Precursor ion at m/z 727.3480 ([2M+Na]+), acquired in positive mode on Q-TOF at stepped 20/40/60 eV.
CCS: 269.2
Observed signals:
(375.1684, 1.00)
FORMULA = C21H24N2O3
FRAGMENTS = 375.1684 C21H24N2NaO3+
